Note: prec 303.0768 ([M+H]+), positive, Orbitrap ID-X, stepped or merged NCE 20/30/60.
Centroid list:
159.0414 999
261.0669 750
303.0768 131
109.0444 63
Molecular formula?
C13H13F3N2OS
Write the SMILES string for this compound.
FC(F)(F)c1cccc(CSC2=NCCN2C(C)=O)c1
